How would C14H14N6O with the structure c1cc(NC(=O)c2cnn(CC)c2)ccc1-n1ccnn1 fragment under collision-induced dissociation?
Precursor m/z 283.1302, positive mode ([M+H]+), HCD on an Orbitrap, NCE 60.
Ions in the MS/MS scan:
strong (>30%): 95.024 [C4H3N2O+] 123.055 [C6H7N2O+]
medium (5-30%): 65.038 93.057 [C6H7N+] 106.065 107.049 131.060 161.082 [C8H9N4+]
weak (<5%): 68.013 94.041 117.057 132.068 134.060 160.074 [C8H8N4+] 162.066 187.062 [C9H7N4O+]
